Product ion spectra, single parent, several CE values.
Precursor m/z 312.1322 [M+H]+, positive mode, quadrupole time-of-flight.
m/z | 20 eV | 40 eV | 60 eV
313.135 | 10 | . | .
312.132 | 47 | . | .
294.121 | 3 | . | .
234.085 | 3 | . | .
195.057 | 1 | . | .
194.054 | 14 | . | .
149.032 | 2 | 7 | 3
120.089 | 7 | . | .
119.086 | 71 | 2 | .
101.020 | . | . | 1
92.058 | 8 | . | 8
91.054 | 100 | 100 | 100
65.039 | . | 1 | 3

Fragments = 194.054 C6H7F3N3O+, 119.086 C9H11+, 91.054 C7H7+
Formula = C15H16F3N3O
Smiles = FC(F)(F)c1ccn(CC(=O)NCC(C)c2ccccc2)n1
Name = N-(2-phenylpropyl)-2-[3-(trifluoromethyl)-1H-pyrazol-1-yl]acetamide
